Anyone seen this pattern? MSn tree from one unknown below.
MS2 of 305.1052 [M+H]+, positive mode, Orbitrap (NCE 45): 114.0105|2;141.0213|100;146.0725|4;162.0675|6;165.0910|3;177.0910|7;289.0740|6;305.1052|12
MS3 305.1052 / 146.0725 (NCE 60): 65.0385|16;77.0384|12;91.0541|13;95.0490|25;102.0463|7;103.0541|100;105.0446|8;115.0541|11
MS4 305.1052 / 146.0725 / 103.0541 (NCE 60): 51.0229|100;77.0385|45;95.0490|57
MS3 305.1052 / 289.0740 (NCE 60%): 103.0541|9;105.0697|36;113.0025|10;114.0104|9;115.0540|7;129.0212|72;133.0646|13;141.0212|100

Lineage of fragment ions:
C16H18ClN2O2+, minus CH4 gives C15H14ClN2O2+
Formula	C16H17ClN2O2
Smiles	COc1cc2c(cc1OC)CN(c1ccncc1Cl)CC2
